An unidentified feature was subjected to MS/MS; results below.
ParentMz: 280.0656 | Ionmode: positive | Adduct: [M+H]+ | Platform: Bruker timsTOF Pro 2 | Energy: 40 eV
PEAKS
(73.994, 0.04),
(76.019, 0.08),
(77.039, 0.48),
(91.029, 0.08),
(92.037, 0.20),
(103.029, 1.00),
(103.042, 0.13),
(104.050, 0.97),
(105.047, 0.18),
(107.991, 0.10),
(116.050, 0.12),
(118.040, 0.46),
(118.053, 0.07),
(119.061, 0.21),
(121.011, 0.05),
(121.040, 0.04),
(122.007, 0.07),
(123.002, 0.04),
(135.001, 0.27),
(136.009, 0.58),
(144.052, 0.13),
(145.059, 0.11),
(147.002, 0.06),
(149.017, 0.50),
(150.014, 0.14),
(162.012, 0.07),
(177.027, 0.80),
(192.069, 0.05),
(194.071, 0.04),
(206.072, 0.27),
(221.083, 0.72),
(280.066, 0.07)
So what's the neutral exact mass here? 279.0579. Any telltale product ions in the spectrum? 77.039 = phenyl. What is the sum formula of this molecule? C14H9N5S. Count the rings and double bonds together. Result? 13. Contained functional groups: nitrile; benzene ring; pyridine. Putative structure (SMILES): N#Cc1ccc(Sc2nnc(-c3ccccc3)[nH]2)nc1.
